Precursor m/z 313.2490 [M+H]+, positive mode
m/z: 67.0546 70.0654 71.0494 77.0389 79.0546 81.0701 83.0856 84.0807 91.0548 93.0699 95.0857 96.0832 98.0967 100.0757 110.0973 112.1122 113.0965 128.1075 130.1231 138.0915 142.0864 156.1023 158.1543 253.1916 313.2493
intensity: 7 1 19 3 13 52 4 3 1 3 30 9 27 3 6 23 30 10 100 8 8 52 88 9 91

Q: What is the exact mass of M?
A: 312.2413
Q: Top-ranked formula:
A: C17H32N2O3
Q: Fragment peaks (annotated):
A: 158.1543 C9H20NO+, 156.1023 C8H14NO2+, 130.1231 C7H16NO+, 95.0857 C7H11+, 81.0701 C6H9+
Q: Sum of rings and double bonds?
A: 3
Q: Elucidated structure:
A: CCC1(CO)CCCN1C(=O)NC1CCC(OC(C)C)CC1
Q: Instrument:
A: Bruker timsTOF Pro 2
Q: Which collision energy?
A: stepped 20/40/60 eV
Q: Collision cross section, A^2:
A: 179.7
